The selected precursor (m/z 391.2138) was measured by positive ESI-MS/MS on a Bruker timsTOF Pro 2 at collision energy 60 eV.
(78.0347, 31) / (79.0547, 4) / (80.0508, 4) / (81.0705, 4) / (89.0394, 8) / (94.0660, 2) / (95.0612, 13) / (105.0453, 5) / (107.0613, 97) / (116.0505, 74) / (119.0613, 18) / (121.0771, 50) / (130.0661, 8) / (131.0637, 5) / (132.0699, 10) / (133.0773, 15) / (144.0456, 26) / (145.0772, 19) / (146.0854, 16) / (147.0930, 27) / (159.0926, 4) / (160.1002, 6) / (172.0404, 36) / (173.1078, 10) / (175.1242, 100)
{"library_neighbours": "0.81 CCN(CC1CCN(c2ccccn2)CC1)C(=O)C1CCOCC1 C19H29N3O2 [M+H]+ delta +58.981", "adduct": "[M+H]+", "neutral_mass": "390.2056", "formula": "C23H26N4O2", "smiles": "CCN(CC1CCN(c2ccccn2)CC1)C(=O)c1coc(-c2ccccc2)n1", "name": "N-ethyl-2-phenyl-N-{[1-(pyridin-2-yl)piperidin-4-yl]methyl}-1,3-oxazole-4-carboxamide"}
